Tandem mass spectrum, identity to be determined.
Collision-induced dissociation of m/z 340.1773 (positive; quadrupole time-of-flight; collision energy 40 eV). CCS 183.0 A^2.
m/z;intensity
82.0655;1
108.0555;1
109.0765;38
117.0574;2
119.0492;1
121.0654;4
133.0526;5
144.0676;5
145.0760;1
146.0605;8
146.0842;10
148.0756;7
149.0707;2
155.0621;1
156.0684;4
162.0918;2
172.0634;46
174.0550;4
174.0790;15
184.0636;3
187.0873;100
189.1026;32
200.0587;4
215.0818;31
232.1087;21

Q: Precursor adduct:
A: [M+H]+
Q: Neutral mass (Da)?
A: 339.1695
Q: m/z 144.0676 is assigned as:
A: C9H8N2+
Q: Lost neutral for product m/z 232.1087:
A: C6H8N2
Q: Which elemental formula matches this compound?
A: C18H21N5O2
Q: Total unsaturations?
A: 11
Q: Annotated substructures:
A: amide; methoxy; benzene ring; pyrazole
Q: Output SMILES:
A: n1(C)cc(C(C)NC(=O)c2cc(C)n(-c3ccc(OC)cc3)n2)cn1
